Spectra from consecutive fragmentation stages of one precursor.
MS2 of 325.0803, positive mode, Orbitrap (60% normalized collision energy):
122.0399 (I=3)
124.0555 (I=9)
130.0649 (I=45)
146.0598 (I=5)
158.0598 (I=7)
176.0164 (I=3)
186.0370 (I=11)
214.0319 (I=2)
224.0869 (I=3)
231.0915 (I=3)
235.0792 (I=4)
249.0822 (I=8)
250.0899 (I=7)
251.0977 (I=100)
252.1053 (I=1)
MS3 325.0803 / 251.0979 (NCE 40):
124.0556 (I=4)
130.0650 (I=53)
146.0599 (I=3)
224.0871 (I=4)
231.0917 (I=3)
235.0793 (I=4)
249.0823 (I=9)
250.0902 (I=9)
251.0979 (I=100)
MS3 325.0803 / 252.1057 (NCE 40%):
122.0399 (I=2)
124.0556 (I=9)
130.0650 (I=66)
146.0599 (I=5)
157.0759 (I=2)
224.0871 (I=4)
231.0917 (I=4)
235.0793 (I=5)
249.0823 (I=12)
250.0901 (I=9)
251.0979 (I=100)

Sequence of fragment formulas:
C18H14FN2OS+, minus C2H2OS gives C16H12FN2+
C18H14FN2OS+, minus C2HOS gives C16H13FN2+
What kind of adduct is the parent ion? [M+H]+
Give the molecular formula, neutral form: C18H13FN2OS
Please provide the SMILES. O=C1CSC(c2ccc3ccccc3n2)N1c1ccc(F)cc1
